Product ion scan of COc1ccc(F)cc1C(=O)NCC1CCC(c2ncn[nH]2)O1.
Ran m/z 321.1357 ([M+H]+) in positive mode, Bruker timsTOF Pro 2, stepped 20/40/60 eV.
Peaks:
> 30 %: 153.035, 321.136
5–30 %: 95.030, 110.017, 134.072, 138.012, 152.083, 303.126
≤ 5 %: 97.046, 98.036
